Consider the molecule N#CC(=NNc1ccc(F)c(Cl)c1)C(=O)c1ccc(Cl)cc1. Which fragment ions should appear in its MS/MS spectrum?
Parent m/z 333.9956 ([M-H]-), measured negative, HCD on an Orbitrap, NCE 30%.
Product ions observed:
144.0016 5
168.9968 2
169.9809 7
281.9881 100
333.9941 5
